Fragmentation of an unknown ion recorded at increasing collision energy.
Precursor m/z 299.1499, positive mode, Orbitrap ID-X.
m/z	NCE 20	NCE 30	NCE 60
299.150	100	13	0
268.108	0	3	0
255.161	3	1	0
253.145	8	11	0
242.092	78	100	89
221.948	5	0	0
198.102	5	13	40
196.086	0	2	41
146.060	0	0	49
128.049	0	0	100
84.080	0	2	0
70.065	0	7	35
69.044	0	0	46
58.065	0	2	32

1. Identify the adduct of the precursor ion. [M+H]+
2. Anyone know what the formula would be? C16H18N4O2
3. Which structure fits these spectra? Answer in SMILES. CN1CCN(c2nc(C(=O)O)cc(-c3ccccc3)n2)CC1
